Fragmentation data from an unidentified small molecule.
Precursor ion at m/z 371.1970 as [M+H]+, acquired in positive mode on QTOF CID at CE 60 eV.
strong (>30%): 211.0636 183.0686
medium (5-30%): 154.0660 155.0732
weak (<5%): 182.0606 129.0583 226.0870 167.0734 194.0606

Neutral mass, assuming [M+H]+: 371.1970 - 1.0073 = 370.1897 Da.
At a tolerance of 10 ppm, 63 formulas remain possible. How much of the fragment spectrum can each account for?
C21H26N2O4 +1.3 ppm, 100%
C15H27N6O3P +4.0 ppm, 94%
C14H23FN8O3 +5.4 ppm, 90%
C19H23FN6O -5.4 ppm, 100%
Rather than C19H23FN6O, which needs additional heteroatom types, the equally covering C21H26N2O4 is selected (+1.3 ppm, RDBE 10).
Fragment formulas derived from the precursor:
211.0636 C13H9NO2+, loss of C8H18NO2
183.0686 C12H9NO+, loss of C9H18NO3
182.0606 C12H8NO+, loss of C9H19NO3
155.0732 C11H9N+, loss of C10H18NO4
154.0660 C11H8N+, loss of C10H19NO4
129.0583 C9H7N+, loss of C12H20NO4
Structural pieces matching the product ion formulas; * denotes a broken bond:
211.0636 *Oc1ccccc1Nc1ccccc1C(*)=O
183.0686 *Oc1ccccc1Nc1ccccc1*
182.0606 *Oc1ccccc1Nc1ccccc1*
What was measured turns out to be COc1ccccc1Nc1ccccc1C(=O)NCC1(OC)CCOCC1, i.e. C21H26N2O4.
